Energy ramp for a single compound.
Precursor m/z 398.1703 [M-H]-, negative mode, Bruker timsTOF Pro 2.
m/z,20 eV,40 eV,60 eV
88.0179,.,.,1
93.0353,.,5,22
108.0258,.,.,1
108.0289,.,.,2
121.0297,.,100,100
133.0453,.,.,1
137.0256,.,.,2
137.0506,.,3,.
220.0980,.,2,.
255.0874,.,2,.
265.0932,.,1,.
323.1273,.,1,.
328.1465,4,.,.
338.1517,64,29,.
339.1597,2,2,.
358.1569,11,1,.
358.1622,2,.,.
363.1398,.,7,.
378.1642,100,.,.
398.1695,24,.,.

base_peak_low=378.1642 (C19H22F2N3O3-); base_peak_high=121.0297 (C7H5O2-)
FORMULA: C19H24F3N3O3
SMILES: COc1ccc(CN2CCOCC2c2c(C)nn(CC(F)(F)F)c2C)cc1O
